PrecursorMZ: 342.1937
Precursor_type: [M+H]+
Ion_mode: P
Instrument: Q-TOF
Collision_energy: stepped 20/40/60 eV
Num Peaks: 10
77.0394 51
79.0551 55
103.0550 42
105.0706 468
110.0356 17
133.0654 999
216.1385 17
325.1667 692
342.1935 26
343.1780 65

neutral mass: 341.1852
precursor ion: C18H24N5O2+
fragments: 325.1667 C18H21N4O2+, 133.0654 C9H9O+, 105.0706 C8H9+, 103.0550 C8H7+, 77.0394 C6H5+
neutral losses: H3N (ammonia) to 325.1667
diagnostic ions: 77.0394 = phenyl
formula: C18H23N5O2
rdbe: 10
groups: amide, aniline nitrogen, benzene ring, piperidine, imidazole
smiles: Cc1cccc(C)c1C(=O)N1CCC(n2cnc(C(N)=O)c2N)CC1
